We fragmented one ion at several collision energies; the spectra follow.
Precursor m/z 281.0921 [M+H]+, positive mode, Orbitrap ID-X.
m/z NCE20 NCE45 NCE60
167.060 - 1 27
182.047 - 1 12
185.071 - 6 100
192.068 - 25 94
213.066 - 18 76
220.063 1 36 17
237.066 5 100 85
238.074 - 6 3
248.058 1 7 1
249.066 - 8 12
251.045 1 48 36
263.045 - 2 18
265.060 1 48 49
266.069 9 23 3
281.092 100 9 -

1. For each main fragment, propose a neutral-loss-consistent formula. 266.069 C15H10N2O3+; 265.060 C15H9N2O3+; 251.045 C14H7N2O3+; 249.066 C15H9N2O2+; 237.066 C14H9N2O2+; 220.063 C14H8N2O+; 192.068 C13H8N2+
2. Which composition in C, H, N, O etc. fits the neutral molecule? C16H12N2O3
3. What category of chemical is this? Alkaloids and derivatives / Indolonaphthyridine alkaloids
4. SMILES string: c1(OC)c(OC)c(=O)n2c3ccccc3c3ccnc1c32
5. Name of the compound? 4,5-DIMETHOXYCANTHIN-6-ONE
